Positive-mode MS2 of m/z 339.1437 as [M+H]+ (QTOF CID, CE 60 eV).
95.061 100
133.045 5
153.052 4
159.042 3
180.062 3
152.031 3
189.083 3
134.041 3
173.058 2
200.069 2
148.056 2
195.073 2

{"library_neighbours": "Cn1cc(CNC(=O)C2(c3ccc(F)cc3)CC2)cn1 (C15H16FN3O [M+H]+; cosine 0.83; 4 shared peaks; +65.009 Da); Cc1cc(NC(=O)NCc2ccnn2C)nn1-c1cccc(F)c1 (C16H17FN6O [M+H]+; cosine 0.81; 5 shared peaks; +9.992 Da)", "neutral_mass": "338.1354", "formula": "C16H17F3N4O", "rdbe": "9", "smiles": "Cn1ccnc1CN1CCNC(=O)C1c1ccccc1C(F)(F)F", "name": "4-[(1-methyl-1H-imidazol-2-yl)methyl]-3-[2-(trifluoromethyl)phenyl]piperazin-2-one"}
